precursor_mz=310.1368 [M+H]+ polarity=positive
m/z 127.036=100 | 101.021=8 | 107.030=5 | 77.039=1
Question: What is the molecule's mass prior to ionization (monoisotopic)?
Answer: 309.1289
Question: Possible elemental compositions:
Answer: C8H17F2N9S (-0.1 ppm), C15H17F2N3O2 (+2.1 ppm), C12H21F2N3O2S (-8.8 ppm), C10H15F4N7 (-9.6 ppm); 31 CHNOPSFCl formulas within 10 ppm
Question: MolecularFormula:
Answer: C15H17F2N3O2
Question: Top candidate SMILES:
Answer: c1c(OC2CN(Cc3c(F)cccc3F)CC2O)cnn1C
Question: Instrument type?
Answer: Bruker timsTOF Pro 2
Question: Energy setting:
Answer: 60 eV
Question: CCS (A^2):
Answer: 169.8
